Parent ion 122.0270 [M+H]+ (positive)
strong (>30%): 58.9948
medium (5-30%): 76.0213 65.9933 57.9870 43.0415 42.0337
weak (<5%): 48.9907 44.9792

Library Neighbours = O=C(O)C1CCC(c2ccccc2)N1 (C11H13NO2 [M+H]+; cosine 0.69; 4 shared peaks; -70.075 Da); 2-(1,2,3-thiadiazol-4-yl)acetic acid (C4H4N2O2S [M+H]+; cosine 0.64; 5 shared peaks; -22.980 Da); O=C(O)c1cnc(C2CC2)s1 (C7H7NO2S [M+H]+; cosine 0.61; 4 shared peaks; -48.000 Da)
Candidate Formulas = C3H7NO2S (-0.2 ppm)
Formula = C3H7NO2S
Precursor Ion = C3H8NO2S+
Fragments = 76.0213 C2H6NS+; 58.9948 C2H3S+; 57.9870 C2H2S+; 43.0415 C2H5N+; 42.0337 C2H4N+
Class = Amino acids, peptides, and analogues
Np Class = Amino acids and Peptides / Small peptides / Aminoacids
Smiles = O=C(O)C(N)CS
Name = L-cysteine
Instrument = Orbitrap ID-X
Collision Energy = NCE 60%
